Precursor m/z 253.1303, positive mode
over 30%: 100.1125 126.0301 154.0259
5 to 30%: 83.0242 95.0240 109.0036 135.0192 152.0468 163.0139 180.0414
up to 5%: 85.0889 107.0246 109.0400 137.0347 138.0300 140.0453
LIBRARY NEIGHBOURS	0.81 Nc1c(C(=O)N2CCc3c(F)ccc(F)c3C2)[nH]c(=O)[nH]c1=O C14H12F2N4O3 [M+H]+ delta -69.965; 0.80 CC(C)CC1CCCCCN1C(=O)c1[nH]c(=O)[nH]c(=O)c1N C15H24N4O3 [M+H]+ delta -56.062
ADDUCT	[M+H]+
FORMULA	C11H16N4O3
FRAGMENTS	154.0259 C5H4N3O3+, 126.0301 C4H4N3O2+, 109.0036 C4HN2O2+, 100.1125 C6H14N+, 95.0240 C4H3N2O+
SMILES	CN(C(=O)c1[nH]c(=O)[nH]c(=O)c1N)C1CC1(C)C
INSTRUMENT	Bruker timsTOF Pro 2
COLLISION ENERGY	40 eV
